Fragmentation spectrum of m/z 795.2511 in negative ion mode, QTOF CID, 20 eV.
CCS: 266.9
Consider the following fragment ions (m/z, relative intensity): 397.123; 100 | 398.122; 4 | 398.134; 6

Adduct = [2M-H]-
Formula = C21H22N2O4S
